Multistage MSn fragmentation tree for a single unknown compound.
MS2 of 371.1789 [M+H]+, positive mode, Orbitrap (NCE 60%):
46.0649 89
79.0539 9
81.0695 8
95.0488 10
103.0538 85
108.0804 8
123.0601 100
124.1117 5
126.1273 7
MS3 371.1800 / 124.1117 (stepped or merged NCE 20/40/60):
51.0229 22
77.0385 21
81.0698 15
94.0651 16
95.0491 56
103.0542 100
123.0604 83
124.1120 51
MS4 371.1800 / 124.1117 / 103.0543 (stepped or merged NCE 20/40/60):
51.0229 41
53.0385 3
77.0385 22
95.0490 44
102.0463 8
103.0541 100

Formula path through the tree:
C18H28FN2O3S+, minus C10H14FNO3S gives C8H14N+, minus H7N gives C8H7+
Anyone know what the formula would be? C18H27FN2O3S
Inferred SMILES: CN(C)C1CCC2C(C1)OCCN2S(=O)(=O)CCc1ccc(F)cc1
